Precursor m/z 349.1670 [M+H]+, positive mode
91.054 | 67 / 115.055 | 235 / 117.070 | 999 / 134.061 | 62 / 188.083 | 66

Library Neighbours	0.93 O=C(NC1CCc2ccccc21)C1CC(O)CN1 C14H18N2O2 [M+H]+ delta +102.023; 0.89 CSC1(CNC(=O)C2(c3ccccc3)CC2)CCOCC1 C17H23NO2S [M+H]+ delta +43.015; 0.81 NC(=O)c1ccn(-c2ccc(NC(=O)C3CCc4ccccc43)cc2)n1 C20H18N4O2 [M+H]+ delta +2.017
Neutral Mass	348.1586
Formula	C20H20N4O2
Fragments	117.070 C9H9+; 115.055 C9H7+; 91.054 C7H7+
Rdbe	13
Groups	amide; methoxy; benzene ring
Smiles	COc1ccc(-c2nc(CNC(=O)C3(c4ccccc4)CC3)n[nH]2)cc1
Instrument	Bruker timsTOF Pro 2
Collision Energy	40 eV
Ccs	191.4
